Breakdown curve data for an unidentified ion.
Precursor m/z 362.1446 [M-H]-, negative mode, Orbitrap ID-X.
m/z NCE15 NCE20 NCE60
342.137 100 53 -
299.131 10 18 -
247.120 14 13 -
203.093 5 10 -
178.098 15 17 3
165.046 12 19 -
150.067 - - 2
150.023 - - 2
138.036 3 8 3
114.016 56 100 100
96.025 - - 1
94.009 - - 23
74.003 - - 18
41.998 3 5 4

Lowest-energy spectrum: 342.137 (C17H17FN5O2-) on top. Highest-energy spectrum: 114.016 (C5H2F2N-) on top.
1. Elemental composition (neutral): C17H19F2N5O2
2. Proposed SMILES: CCn1nc2c(cc1=O)CN(C(=O)NC(C)c1c(F)cncc1F)CC2
